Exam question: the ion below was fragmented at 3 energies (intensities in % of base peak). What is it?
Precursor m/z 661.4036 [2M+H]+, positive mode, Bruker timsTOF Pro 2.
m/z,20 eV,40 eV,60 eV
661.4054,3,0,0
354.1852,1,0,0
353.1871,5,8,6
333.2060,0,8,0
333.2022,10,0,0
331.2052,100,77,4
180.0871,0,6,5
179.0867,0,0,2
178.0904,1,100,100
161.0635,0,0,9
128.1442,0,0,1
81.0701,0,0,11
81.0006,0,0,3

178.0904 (C7H16NO2S+) becomes the base peak at high energy, while 331.2052 (C16H31N2O3S+) holds that role at low energy.
FRAGMENTS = 331.2052 C16H31N2O3S+; 178.0904 C7H16NO2S+; 81.0701 C6H9+
FORMULA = C16H30N2O3S
SMILES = CC1CCC(NC(=O)NC2CCC(S(C)(=O)=O)CC2)CC1C
